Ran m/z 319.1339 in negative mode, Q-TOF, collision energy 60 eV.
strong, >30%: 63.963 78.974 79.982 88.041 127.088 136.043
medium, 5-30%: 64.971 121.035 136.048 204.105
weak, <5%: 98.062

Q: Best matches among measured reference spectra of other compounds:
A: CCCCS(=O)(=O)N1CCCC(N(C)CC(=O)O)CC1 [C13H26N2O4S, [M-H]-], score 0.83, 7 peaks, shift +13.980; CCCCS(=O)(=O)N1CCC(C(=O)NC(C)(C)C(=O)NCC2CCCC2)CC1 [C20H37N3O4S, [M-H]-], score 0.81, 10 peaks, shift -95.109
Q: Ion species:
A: [M-H]-
Q: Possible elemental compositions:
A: C13H21F5O3 (+0.3 ppm), C13H24N2O5S (+1.8 ppm), C8H19F3N6O4 (-2.5 ppm), C16H20F4O2 (+3.9 ppm), C14H25O6P (+7.2 ppm); 43 CHNOPSFCl formulas within 10 ppm
Q: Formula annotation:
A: C13H24N2O5S
Q: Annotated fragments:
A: 136.043 C4H10NO2S-; 127.088 C6H11N2O-; 98.062 C5H8NO-; 88.041 C3H6NO2-; 79.982 H2NO2S-; 78.974 HNO2S-; 64.971 HO2S-; 63.963 O2S-
Q: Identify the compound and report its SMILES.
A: C(CC(=O)O)NC(=O)C1CCN(S(=O)(=O)CCCC)CC1
